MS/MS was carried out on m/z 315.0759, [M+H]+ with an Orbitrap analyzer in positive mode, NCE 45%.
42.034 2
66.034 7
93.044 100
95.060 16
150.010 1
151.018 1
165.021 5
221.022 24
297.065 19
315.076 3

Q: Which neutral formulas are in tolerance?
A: C16H14ClF3O (+0.3 ppm), C12H20Cl2O5 (-0.5 ppm), C14H11ClN6O (+1.1 ppm); 38 CHNOPSFCl formulas within 5 ppm
Q: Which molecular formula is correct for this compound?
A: C14H11ClN6O
Q: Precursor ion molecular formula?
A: C14H12ClN6O+
Q: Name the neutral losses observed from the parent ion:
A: H2O (water) to 297.065
Q: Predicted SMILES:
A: Cc1nccc(C(=O)Nc2ccn(-c3ncccc3Cl)n2)n1
